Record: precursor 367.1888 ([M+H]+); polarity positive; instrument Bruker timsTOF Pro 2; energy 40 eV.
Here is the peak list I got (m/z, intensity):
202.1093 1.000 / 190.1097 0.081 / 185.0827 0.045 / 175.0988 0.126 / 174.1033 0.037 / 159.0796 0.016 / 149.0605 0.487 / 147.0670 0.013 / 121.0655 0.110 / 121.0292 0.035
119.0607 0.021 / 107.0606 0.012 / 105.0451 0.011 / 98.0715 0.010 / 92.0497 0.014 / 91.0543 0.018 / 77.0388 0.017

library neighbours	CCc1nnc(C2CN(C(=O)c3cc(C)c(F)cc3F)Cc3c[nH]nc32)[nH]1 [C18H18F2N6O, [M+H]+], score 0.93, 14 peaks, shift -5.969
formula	C19H22N6O2
rdbe	12
smiles	CCOc1cccc(C(=O)N2Cc3c[nH]nc3C(c3nnc(CC)[nH]3)C2)c1
name	3-[5-(3-ethoxybenzoyl)-2H,4H,5H,6H,7H-pyrazolo[4,3-c]pyridin-7-yl]-5-ethyl-4H-1,2,4-triazole
